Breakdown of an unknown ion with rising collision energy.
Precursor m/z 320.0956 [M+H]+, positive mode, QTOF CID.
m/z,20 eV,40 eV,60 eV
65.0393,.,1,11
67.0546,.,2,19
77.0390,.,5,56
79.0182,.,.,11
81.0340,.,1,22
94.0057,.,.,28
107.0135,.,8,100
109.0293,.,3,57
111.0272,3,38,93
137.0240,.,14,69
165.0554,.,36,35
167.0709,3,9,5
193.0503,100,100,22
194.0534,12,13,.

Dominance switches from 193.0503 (C10H9O4+) to 107.0135 (C6H3O2+) across the collision energy range.
FRAGMENTS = 193.0503 C10H9O4+; 165.0554 C9H9O3+; 137.0240 C7H5O3+; 111.0272 C6H7S+; 109.0293 C6H5O2+; 107.0135 C6H3O2+; 77.0390 C6H5+
FORMULA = C16H17NO4S
SMILES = COc1cc(C(=O)NCCc2ccsc2)cc2c1OCCO2
